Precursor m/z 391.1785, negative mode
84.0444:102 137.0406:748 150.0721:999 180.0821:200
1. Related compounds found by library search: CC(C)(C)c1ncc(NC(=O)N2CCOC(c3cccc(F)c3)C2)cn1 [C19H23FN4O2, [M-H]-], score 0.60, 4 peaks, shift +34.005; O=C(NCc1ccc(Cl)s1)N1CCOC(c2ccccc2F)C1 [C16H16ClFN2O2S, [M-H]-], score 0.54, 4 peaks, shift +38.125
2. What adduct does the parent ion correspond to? [M+HCOO]-
3. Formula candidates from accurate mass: C18H23FN4O2 (-0.6 ppm), C18H31FOS2 (+0.8 ppm), C20H27ClN2O (-2.6 ppm), C13H29ClF2N4S (+9.7 ppm); 43 CHNOPSFCl formulas within 10 ppm
4. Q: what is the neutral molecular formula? C18H23FN4O2
5. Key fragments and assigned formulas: 150.0721 C9H9FN-; 137.0406 C8H6FO-; 84.0444 C4H6NO-
6. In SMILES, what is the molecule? Cc1nn(C)cc1C(C)NC(=O)N1CCOC(c2cccc(F)c2)C1
7. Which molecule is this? N-[1-(1,3-dimethyl-1H-pyrazol-4-yl)ethyl]-2-(3-fluorophenyl)morpholine-4-carboxamide
8. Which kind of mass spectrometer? Bruker timsTOF Pro 2
9. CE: 40 eV
10. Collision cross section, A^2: 195.4
